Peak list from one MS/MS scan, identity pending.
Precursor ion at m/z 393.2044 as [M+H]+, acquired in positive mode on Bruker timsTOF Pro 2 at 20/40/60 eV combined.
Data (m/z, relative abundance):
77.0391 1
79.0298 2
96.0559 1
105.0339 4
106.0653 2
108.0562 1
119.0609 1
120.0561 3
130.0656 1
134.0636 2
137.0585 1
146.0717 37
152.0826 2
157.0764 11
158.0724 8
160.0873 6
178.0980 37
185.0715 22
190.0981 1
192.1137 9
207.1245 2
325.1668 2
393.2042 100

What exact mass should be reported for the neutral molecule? 392.1961
Precursor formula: C21H25N6O2+
Top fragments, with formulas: 185.0715 C11H9N2O+; 178.0980 C9H12N3O+; 146.0717 C8H8N3+
Looking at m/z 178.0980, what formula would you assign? C9H12N3O+
Which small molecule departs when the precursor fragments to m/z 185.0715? C10H16N4O
Motif-indicating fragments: 105.0339 = benzoyl
What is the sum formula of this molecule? C21H24N6O2
Ring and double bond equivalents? 13
Substructure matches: amide, methoxy, aniline nitrogen, benzene ring, pyrrolidine, pyrazole, pyrimidine
Candidate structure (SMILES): COC1CC(CNC(=O)c2ccc(Cn3cccn3)cc2)N(c2ccncn2)C1
